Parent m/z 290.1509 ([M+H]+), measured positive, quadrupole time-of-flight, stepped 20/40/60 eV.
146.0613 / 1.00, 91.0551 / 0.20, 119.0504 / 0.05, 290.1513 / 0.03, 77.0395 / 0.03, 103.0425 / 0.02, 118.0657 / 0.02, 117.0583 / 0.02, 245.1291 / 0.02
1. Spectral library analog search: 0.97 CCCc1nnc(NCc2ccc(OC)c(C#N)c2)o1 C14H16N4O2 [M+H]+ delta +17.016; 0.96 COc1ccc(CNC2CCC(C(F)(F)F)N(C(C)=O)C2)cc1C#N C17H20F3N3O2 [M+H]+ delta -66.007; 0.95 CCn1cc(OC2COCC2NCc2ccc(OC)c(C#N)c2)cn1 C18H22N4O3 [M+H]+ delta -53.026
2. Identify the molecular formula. C15H19N3O3
3. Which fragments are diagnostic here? 91.0551 = benzyl/tropylium, 77.0395 = phenyl
4. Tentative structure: N#Cc1cc(CN2CCOC(C)C2C(N)=O)ccc1OC
